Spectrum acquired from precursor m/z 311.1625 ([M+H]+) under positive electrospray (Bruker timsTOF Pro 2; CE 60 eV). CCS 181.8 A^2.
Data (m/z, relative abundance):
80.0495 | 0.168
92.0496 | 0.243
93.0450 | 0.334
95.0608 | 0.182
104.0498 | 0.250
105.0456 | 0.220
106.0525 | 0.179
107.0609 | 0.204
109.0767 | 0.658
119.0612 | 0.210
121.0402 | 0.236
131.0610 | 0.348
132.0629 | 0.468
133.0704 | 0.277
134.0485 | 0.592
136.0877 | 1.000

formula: C16H18N6O
smiles: C1CN(c2cccc3[nH]c(=O)[nH]c23)CCN1c1ncncc1C
name: 4-[4-(5-methylpyrimidin-4-yl)piperazin-1-yl]-2,3-dihydro-1H-1,3-benzodiazol-2-one
